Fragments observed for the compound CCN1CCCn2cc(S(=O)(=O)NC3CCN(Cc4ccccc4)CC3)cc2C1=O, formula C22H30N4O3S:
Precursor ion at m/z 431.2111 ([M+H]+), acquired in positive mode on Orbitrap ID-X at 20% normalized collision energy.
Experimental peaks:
431.2101 100
174.1276 19
